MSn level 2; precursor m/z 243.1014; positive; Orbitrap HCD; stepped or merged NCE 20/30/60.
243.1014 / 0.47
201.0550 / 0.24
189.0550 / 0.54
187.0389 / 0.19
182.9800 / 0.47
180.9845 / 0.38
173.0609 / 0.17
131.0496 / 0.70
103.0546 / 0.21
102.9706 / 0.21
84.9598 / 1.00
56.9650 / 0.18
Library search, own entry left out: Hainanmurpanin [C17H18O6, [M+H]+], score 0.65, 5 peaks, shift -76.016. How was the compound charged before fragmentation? [M+H-H2O]+. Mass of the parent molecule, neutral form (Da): 260.1049. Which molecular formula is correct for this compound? C15H16O4. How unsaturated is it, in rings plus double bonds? 8. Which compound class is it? Coumarins and derivatives. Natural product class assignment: Shikimates and Phenylpropanoids; Coumarins. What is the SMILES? O(C)c1ccc2ccc(=O)oc2c1CC(=O)C(C)C. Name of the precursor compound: Isomeranzin. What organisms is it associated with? Murraya paniculata, Triphasia trifolia, Murraya exotica, Citrus wilsonii and 1 more.
